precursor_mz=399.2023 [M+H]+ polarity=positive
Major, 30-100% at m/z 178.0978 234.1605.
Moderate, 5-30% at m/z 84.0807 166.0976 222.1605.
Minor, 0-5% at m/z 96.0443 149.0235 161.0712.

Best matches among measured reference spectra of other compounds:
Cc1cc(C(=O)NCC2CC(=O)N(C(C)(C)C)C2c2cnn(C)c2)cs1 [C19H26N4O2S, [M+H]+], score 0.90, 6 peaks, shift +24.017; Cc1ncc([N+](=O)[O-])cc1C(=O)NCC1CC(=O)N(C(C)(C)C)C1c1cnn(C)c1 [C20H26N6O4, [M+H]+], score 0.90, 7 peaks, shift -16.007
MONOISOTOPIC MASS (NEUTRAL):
398.1954
Possible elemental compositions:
C21H26N4O4 (-1.0 ppm), C14H31FN6O2S2 (+4.1 ppm), C14H31N4O7P (+5.0 ppm); 44 CHNOPSFCl formulas within 5 ppm
Which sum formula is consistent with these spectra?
C21H26N4O4
Formula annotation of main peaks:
234.1605 C13H20N3O+, 222.1605 C12H20N3O+, 178.0978 C9H12N3O+, 166.0976 C8H12N3O+, 84.0807 C5H10N+
SMILES:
Cn1cc(C2C(CNC(=O)c3cccc(C(=O)O)c3)CC(=O)N2C(C)(C)C)cn1
Which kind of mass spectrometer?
Orbitrap ID-X
CE:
NCE 20
